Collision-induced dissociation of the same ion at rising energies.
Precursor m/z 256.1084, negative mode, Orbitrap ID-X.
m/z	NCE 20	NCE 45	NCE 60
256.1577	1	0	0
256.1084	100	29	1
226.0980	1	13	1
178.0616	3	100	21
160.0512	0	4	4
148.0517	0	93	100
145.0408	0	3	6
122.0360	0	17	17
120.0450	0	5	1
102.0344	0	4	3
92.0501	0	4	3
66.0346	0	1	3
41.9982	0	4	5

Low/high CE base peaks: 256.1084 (C14H14N3O2-) / 148.0517 (C7H6N3O-).
ADDUCT	[M-H]-
FRAGMENTS	226.0980 C13H12N3O-, 178.0616 C8H8N3O2-, 148.0517 C7H6N3O-, 122.0360 C5H4N3O-
FORMULA	C14H15N3O2
SMILES	c1c(C2CCCO2)n[nH]c1NC(=O)c1ccccc1
NAME	N-[3-(oxolan-2-yl)-1H-pyrazol-5-yl]benzamide
